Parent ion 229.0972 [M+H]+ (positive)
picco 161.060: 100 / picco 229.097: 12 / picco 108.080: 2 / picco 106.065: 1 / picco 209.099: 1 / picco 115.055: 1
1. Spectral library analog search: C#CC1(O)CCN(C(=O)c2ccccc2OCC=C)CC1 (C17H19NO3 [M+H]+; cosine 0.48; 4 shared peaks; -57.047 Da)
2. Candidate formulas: C13H12N2O2 (+0.2 ppm), C8H13ClN6 (+4.0 ppm), C7H18Cl2N4 (-4.1 ppm); 8 CHNOPSFCl formulas within 5 ppm
3. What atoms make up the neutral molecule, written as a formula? C13H12N2O2
4. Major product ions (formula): 161.060 C10H9O2+
5. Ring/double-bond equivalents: 9
6. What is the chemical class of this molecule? Cinnamic acids
7. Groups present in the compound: carboxylic acid, benzene ring, imidazole
8. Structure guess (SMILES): O=C(O)C=Cc1ccc(Cn2ccnc2)cc1
9. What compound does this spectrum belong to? ozagrel
10. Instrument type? Orbitrap ID-X
11. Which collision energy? NCE 20%
